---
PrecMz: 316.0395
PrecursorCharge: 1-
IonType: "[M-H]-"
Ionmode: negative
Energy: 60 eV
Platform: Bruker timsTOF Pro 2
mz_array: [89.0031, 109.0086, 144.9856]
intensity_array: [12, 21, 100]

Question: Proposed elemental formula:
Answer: C13H13ClFNO5
Question: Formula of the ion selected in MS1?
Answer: C13H12ClFNO5-
Question: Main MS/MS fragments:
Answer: 144.9856 C6H3ClFO-; 89.0031 C6HO-
Question: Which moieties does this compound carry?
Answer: carboxylic acid, amide, benzene ring, morpholine, aryl fluoride, aryl chloride
Question: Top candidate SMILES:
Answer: O=C(O)C1COCCN1C(=O)COc1ccc(F)c(Cl)c1
